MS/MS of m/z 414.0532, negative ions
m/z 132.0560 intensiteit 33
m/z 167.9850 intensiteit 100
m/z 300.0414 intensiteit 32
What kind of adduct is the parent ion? [M+Cl]-
Q: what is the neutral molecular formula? C19H14ClN5O2
Rings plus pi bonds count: 15
Suggested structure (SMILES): Cc1[nH]nc2ncc(C(=O)Nc3ccc(Oc4ccncc4)c(Cl)c3)cc12
Instrument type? Orbitrap ID-X
CE: NCE 60
